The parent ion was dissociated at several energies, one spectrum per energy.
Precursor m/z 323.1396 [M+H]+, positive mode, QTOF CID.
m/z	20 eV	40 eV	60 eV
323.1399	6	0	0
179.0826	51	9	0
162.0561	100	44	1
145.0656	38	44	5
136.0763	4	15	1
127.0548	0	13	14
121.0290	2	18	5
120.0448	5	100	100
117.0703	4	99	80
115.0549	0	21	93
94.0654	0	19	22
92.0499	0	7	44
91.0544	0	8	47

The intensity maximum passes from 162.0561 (C9H8NO2+) at low energy to 120.0448 (C7H6NO+) at high energy.
Fragmentation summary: 179.0826 C9H11N2O2+; 162.0561 C9H8NO2+; 145.0656 C10H9O+; 136.0763 C8H10NO+; 127.0548 C10H7+; 120.0448 C7H6NO+; 117.0703 C9H9+; 115.0549 C9H7+
Give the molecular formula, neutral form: C19H18N2O3
Inferred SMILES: CC(=O)Nc1ccc(C(=O)NCCc2cc3ccccc3o2)cc1
